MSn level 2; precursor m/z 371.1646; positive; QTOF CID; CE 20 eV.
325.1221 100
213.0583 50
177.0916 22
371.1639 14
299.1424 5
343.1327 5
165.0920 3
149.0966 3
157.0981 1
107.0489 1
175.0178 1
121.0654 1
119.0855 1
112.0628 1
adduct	[M+H]+
neutral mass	370.1562
formula	C17H26N2O5S
precursor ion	C17H27N2O5S+
fragments	325.1221 C15H21N2O4S+; 299.1424 C14H23N2O3S+; 213.0583 C10H13O3S+
smiles	CCOC(=O)N1CCN(S(=O)(=O)c2cc(C(C)C)ccc2OC)CC1
